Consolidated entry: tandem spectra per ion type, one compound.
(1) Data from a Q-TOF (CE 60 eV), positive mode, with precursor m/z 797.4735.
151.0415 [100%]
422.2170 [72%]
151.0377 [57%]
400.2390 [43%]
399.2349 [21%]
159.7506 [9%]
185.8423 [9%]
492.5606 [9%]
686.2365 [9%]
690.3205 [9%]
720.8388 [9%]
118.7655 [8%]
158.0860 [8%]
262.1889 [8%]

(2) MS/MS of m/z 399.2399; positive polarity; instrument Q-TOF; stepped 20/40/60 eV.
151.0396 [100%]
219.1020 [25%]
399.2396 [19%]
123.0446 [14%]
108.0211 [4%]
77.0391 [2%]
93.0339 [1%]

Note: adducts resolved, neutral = 398.2331 from 797.4735 as [2M+H]+, 398.2326 from 399.2399 as [M+H]+.
{"formula": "C22H30N4O3", "fragments": "from the [M+H]+ precursor, 219.1020 C13H15O3+, 151.0396 C8H7O3+, 123.0446 C7H7O2+", "smiles": "c1(C2CCN(C(=O)c3ccc(OC4CCCC4)c(OC)c3)CC2)n[nH]c(CC)n1"}
